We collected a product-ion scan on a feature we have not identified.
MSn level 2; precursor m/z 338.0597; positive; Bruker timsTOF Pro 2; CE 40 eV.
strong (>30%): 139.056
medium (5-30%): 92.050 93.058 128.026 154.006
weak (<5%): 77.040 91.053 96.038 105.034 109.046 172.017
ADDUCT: [M+H]+
NEUTRAL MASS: 337.0517
PRECURSOR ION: C16H14ClFNO4+
FRAGMENTS: 139.056 C8H8FO+; 93.058 C6H7N+; 92.050 C6H6N+
FORMULA: C16H13ClFNO4
RDBE: 10
GROUPS: carboxylic acid; amide; methoxy; benzene ring; aryl fluoride; aryl chloride
SMILES: COc1ccc(CC(=O)Nc2ccc(C(=O)O)c(Cl)c2)cc1F
